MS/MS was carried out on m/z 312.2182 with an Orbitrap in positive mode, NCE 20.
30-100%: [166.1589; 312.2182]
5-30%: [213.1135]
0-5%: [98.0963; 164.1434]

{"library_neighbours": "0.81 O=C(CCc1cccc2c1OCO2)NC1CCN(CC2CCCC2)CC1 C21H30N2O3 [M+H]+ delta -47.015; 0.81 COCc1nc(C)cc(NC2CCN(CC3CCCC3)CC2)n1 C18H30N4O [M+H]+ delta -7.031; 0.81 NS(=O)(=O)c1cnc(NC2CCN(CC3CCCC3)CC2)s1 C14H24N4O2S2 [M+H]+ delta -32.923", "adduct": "[M+H]+", "neutral_mass": "311.2110", "candidate_formulas": "C18H25N5 (-0.2 ppm), C14H30FNO5 (+0.4 ppm), C10H29N7O2S (+1.9 ppm); 6 CHNOPSFCl formulas within 5 ppm", "formula": "C18H25N5", "fragments": "213.1135 C12H13N4+, 166.1589 C11H20N+", "smiles": "c1cc2c(NC3CCN(CC4CCCC4)CC3)ncnc2cn1"}
